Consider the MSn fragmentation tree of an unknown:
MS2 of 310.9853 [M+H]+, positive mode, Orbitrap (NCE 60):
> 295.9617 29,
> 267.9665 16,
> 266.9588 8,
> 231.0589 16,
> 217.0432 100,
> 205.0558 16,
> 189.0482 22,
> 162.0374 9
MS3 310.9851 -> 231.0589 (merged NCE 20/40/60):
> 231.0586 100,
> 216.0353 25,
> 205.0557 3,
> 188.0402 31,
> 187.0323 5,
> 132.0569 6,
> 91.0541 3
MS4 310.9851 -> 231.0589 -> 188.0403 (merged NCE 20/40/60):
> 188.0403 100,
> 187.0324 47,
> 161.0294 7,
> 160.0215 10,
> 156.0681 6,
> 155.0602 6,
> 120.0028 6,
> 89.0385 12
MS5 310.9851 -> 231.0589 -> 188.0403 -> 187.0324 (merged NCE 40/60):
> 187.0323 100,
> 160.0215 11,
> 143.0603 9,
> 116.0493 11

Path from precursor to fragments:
C12H12BrN2OS+ -(BrH)-> C12H11N2OS+ -(C2H3O)-> C10H8N2S+ -(H)-> C10H7N2S+
FORMULA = C12H11BrN2OS
SMILES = c1(C2=CSC3=NCCN23)ccc(OC)c(Br)c1
NAME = 3-(3-bromo-4-methoxyphenyl)-5,6-dihydroimidazo[2,1-b][1,3]thiazole
